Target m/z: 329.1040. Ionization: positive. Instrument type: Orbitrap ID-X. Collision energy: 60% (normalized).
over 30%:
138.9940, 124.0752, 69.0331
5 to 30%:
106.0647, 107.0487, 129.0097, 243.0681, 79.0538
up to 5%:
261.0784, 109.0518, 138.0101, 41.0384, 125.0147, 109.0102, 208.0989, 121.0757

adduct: [M+H]+
formula: C18H17ClN2O2
smiles: Cc1c(NC(=O)c2cccc(Cl)c2)cccc1NC(=O)C1CC1
